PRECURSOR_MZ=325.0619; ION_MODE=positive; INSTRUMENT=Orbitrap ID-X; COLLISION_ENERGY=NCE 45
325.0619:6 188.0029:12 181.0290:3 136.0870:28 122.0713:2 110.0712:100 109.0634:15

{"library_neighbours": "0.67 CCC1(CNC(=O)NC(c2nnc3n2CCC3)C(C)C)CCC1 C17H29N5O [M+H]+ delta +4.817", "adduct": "[M+H]+", "formula": "C14H14Cl2N4O", "fragments": "136.0870 C7H10N3+; 110.0712 C5H8N3+; 109.0634 C5H7N3+", "groups": "amide, benzene ring, imidazole, aryl chloride", "smiles": "CC(C(=O)Nc1cc(Cl)ccc1Cl)N1CCn2ccnc21"}
